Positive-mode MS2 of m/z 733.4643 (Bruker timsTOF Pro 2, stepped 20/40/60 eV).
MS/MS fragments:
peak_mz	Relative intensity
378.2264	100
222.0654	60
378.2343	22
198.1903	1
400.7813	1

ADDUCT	[2M+Na]+
FORMULA	C20H29N5O
SMILES	c1(CNC(=O)NC2CCN(CCCC)CC2)ccccc1-n1ccnc1
